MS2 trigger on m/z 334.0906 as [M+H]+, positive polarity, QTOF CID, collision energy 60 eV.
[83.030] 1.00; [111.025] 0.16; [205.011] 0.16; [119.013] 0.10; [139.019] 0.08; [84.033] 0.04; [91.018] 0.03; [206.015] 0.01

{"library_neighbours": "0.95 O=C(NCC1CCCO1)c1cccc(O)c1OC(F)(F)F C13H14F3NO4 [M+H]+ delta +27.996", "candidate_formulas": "C18H9F2N5 (+2.2 ppm), C14H14F3NO5 (+2.8 ppm), C13H16FNO8 (-8.0 ppm); 71 CHNOPSFCl formulas within 10 ppm", "formula": "C14H14F3NO5", "fragments": "205.011 C8H4F3O3+, 139.019 C7H4FO2+, 119.013 C7H3O2+", "smiles": "COC(=O)C1(CNC(=O)c2cccc(O)c2OC(F)(F)F)CC1"}
